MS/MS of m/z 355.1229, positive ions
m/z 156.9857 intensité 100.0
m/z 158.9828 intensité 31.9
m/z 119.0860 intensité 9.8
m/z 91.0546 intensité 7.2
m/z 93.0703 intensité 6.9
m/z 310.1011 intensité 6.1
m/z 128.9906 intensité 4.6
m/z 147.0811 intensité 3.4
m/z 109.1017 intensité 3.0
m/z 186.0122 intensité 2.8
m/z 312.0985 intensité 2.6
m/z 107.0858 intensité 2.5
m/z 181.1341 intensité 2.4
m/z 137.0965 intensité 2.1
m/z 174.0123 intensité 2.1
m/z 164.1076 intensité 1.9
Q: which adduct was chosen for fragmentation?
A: [M+H]+
Q: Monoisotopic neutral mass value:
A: 354.1146
Q: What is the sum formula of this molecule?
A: C17H20ClFN2O3
Q: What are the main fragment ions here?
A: 156.9857 C7H3ClFO+; 119.0860 C9H11+; 91.0546 C7H7+
Q: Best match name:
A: (2R,5S)-5-[1-(2-chloro-5-fluorobenzoyl)piperidin-4-yl]oxolane-2-carboxamide
Q: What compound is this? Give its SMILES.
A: c1(C(=O)N2CCC(C3CCC(C(N)=O)O3)CC2)cc(F)ccc1Cl
Q: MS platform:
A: Bruker timsTOF Pro 2
Q: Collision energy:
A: 40 eV
Q: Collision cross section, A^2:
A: 173.4
